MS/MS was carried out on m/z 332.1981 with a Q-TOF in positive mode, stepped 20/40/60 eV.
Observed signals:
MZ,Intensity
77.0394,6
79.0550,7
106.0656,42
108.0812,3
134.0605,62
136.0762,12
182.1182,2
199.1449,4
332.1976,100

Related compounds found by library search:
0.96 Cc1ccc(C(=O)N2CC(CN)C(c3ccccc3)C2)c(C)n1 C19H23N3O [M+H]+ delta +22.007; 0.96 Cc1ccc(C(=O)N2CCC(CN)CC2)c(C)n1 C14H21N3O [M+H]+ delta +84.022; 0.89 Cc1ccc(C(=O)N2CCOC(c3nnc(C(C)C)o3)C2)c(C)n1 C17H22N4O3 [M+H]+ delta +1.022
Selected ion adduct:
[M+H]+
What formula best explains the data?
C18H25N3O3
Precursor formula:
C18H26N3O3+
SMILES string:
Cc1ccc(C(=O)N2CCC(C3OCCC3C(N)=O)CC2)c(C)n1
